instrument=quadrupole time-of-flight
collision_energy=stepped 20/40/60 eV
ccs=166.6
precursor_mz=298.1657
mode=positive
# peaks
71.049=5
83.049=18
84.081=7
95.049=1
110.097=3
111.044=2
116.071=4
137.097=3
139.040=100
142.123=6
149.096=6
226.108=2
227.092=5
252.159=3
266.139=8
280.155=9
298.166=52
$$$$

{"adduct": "[M+H]+", "precursor_ion": "C15H24NO5+", "formula": "C15H23NO5", "rdbe": "5", "smiles": "C1N(C(=O)c2oc(CO)cc2C)CC(COC)OC1(C)C"}
